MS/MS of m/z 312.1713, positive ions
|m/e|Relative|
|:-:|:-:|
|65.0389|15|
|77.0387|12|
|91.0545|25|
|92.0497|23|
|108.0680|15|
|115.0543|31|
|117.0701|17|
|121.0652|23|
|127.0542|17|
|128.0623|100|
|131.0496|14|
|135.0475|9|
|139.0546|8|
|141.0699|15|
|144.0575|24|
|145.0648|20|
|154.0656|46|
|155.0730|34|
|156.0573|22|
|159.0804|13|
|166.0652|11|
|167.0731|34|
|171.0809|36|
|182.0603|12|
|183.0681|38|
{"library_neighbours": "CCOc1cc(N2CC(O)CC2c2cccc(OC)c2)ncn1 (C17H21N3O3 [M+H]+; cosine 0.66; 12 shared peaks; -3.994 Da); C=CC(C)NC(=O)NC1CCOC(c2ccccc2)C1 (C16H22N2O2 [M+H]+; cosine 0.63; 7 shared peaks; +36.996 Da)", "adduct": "[M+H]+", "candidate_formulas": "C15H22FN3O3 (-1.6 ppm), C18H21N3O2 (+2.1 ppm), C13H21F4N3O (+6.3 ppm), C14H27ClFNO3 (-7.5 ppm); 26 CHNOPSFCl formulas within 10 ppm", "formula": "C18H21N3O2", "smiles": "COc1ccc(C2CCCN2C(=O)c2ccnc(CN)c2)cc1", "name": "1-{4-[2-(4-methoxyphenyl)pyrrolidine-1-carbonyl]pyridin-2-yl}methanamine", "instrument": "Bruker timsTOF Pro 2", "collision_energy": "60 eV", "ccs": "171.8"}
